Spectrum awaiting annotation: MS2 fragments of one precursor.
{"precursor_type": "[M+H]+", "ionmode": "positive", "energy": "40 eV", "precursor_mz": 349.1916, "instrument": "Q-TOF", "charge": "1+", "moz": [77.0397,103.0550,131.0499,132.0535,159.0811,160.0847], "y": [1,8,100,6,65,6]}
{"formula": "C22H24N2O2", "smiles": "CC(=O)N1CCCN(C(=O)c2ccc(C3CCC3)cc2)c2ccccc21"}
